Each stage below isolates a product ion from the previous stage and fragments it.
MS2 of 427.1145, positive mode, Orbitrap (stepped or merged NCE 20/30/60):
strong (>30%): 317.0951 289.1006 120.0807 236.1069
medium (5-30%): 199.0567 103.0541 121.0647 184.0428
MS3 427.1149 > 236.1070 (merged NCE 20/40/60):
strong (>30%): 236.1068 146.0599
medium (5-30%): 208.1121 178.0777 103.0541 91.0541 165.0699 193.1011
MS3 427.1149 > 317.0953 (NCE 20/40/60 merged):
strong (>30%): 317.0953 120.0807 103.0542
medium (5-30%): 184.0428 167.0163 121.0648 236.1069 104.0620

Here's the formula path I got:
C22H23N2O3S2+ -(C6H9NO2S2)-> C16H14NO+
C22H23N2O3S2+ -(C6H6S)-> C16H17N2O3S+
{"adduct": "[M+H]+", "formula": "C22H22N2O3S2", "class": "Benzenesulfonamides", "smiles": "NS(=O)(=O)c1ccc(CCNC(=O)C(Sc2ccccc2)c2ccccc2)cc1"}
